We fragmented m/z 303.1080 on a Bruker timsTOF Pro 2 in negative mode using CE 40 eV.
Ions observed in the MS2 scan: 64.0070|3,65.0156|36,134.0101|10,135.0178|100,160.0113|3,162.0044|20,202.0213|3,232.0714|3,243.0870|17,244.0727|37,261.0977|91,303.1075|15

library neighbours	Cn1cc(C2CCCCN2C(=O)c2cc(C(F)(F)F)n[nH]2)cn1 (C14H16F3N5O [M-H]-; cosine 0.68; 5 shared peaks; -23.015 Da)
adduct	[M-H]-
formula	C12H15F3N4O2
fragments	261.0977 C10H12F3N4O-; 244.0727 C10H9F3N3O-; 243.0870 C10H10F3N4-; 162.0044 C5HF3N2O-; 135.0178 C4H2F3N2-; 134.0101 C4HF3N2-
rdbe	6
name	N-({1-[3-(trifluoromethyl)-1H-pyrazole-5-carbonyl]pyrrolidin-2-yl}methyl)acetamide
smiles	CC(=O)NCC1CCCN1C(=O)c1cc(C(F)(F)F)n[nH]1
